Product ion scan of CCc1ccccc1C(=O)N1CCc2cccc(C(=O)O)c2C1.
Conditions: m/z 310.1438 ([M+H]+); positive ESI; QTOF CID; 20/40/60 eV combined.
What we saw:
strong (>30%): 133.065
medium (5-30%): 77.039 79.055 103.055 105.070 115.055 292.133 310.144
weak (<5%): 91.055
Collision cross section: 169.2
